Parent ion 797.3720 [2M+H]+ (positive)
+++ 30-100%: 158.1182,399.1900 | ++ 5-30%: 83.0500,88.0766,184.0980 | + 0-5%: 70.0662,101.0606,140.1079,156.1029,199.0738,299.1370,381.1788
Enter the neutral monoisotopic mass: 398.1817
Formula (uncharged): C20H25F3N2O3
Structure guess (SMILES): CC1CN(C(=O)NC2CC(c3cccc(C(F)(F)F)c3)C2)CC2(CCOC2)O1
Q: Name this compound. 7-methyl-N-[(1r,3r)-3-[3-(trifluoromethyl)phenyl]cyclobutyl]-2,6-dioxa-9-azaspiro[4.5]decane-9-carboxamide
Which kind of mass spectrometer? Bruker timsTOF Pro 2
Energy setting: 60 eV
CCS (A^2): 272.5
